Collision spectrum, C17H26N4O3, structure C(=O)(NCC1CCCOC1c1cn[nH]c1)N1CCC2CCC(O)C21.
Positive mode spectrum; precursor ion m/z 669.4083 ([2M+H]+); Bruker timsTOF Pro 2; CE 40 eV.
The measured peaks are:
335.208 83
333.191 2
183.113 100
171.113 23
165.105 4
154.087 25
153.101 8
147.092 2
CCS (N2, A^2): 260.6
